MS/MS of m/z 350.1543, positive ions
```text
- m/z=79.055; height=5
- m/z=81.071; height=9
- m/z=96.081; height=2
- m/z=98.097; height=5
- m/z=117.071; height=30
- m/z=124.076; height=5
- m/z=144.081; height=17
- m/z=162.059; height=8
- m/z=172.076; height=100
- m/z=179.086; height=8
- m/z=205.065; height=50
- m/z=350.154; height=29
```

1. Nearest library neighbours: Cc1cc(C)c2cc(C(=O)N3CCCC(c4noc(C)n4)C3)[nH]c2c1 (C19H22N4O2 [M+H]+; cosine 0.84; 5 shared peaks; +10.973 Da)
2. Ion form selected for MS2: [M+H]+
3. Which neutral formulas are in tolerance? C16H28ClNO3S (-2.3 ppm), C17H23N3O3S (+2.9 ppm), C11H23ClF3N5O2 (-6.3 ppm), C10H24FN3O9 (-7.5 ppm), C16H22F3NO4 (-8.8 ppm); 60 CHNOPSFCl formulas within 10 ppm
4. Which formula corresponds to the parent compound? C17H23N3O3S
5. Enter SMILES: Cc1cc(C)c2cc(C(=O)N3CCCC(CS(N)(=O)=O)C3)[nH]c2c1
6. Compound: [1-(4,6-dimethyl-1H-indole-2-carbonyl)piperidin-3-yl]methanesulfonamide
7. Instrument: Bruker timsTOF Pro 2
8. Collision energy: 20/40/60 eV combined
9. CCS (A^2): 186.1
